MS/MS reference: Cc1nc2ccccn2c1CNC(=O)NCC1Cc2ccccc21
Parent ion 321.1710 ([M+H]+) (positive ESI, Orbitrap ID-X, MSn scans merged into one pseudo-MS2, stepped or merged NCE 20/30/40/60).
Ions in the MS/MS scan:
**less abundant** 321.1712 [C19H21N4O+] 131.0603 [C8H7N2+] 96.0444 [C5H6NO+] 132.0681 [C8H8N2+] 78.0338
**abundant** 188.0819 [C10H10N3O+] 146.0838 [C9H10N2+] 145.0760 [C9H9N2+]
